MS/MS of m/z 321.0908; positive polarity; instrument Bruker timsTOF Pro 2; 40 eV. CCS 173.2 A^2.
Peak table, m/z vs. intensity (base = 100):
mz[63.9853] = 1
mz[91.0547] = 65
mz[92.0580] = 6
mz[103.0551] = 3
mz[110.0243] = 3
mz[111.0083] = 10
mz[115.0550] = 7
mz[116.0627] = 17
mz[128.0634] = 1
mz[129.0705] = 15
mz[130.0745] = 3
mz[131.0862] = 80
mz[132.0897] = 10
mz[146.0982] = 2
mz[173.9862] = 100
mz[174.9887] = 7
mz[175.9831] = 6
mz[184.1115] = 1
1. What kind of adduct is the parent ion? [M+H]+
2. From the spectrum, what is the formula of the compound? C15H16N2O4S
3. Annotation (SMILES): NS(=O)(=O)c1ccc(C(=O)N2CCCC2c2ccccc2)o1
